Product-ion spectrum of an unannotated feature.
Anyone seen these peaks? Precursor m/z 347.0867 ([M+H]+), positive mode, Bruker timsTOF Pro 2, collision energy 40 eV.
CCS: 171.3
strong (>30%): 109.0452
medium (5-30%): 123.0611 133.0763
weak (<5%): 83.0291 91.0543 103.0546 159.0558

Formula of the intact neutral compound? C17H15FN2O3S
Compound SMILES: n1oc(CS(=O)(=O)Cc2ccc(F)cc2)nc1-c1cccc(C)c1
